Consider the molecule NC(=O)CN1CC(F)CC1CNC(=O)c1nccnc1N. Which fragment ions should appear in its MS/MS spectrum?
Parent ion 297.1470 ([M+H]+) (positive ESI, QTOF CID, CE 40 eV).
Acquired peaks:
"82.065","37";"94.040","71";"94.066","71";"102.072","80";"114.072","100";"122.035","57";"151.062","71";"223.100","48"
